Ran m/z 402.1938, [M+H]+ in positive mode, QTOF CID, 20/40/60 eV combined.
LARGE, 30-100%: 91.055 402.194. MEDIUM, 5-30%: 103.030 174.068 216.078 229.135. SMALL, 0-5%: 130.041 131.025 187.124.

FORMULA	C23H23N5O2
SMILES	Cc1nn(Cc2ccccc2)c(C)c1C1COCCN1C(=O)c1ccc(C#N)cn1
NAME	6-[3-(1-benzyl-3,5-dimethyl-1H-pyrazol-4-yl)morpholine-4-carbonyl]pyridine-3-carbonitrile
